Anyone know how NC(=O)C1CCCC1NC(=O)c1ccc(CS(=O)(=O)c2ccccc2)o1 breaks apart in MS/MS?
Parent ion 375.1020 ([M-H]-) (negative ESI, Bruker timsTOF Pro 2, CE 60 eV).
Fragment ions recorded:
63.9630 196
77.0403 771
93.0352 160
93.0388 36
141.0019 999
153.0664 63
153.0688 27
CCS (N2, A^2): 189.5
